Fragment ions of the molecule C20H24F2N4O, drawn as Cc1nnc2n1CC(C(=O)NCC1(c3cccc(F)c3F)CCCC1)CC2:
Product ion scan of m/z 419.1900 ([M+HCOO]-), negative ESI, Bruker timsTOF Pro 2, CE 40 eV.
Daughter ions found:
>30%: 190.104 [C12H13FN-]
5-30%: 134.072 [C7H8N3-], 162.067 [C8H8N3O-]
<5%: 181.084 [C11H11F2-]
